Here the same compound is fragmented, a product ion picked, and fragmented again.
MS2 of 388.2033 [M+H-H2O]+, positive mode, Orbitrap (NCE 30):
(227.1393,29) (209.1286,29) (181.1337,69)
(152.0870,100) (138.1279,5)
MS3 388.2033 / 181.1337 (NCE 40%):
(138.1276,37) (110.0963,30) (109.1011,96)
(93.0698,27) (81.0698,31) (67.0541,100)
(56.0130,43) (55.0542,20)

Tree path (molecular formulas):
C21H27FN3O3+, minus C11H10FNO2 gives C10H17N2O+
{"formula": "C21H28FN3O4", "smiles": "CC1CC(C)CC2(C1)NC(=O)N(CC(=O)NC(C)C(O)c1ccc(F)cc1)C2=O"}
